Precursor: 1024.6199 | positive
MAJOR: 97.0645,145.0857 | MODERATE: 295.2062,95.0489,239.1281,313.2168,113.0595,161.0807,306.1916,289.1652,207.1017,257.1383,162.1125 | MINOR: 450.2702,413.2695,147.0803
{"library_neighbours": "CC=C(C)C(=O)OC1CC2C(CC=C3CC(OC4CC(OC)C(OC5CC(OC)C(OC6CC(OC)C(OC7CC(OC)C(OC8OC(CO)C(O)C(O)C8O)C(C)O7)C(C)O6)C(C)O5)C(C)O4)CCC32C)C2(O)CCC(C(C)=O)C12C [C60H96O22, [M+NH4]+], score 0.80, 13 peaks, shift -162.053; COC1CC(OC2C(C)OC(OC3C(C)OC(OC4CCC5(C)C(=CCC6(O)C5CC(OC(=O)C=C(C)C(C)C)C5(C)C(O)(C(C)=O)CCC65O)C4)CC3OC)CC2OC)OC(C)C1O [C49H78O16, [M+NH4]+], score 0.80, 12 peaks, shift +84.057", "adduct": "[M+NH4]+", "neutral_mass": "1006.5865", "formula": "C54H86O17", "np_class": "Terpenoids > Steroids", "smiles": "CC=C(C)C(=O)OC1CC2C(CC=C3CC(OC4CC(OC)C(OC5CC(OC)C(OC6CC(OC)C(OC7CC(OC)C(O)C(C)O7)C(C)O6)C(C)O5)C(C)O4)CCC32C)C2(O)CCC(C(C)=O)C12C", "main_genus": "Hoodia", "instrument": "Orbitrap ID-X", "collision_energy": "15% (normalized)"}
